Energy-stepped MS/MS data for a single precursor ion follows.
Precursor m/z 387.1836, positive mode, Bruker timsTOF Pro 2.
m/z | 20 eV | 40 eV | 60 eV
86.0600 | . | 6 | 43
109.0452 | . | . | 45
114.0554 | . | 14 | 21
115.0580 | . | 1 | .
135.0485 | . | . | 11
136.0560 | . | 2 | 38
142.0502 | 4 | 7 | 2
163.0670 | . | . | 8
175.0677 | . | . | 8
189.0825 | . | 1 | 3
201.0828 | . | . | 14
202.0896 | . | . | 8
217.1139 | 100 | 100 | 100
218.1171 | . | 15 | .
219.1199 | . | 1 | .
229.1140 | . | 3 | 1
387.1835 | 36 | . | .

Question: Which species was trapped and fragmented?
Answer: [M+H]+
Question: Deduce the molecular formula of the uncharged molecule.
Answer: C20H23FN4O3
Question: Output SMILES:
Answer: CC1(C)CN(C(=O)CN2CCOCC2=O)C1c1nccn1-c1cccc(F)c1
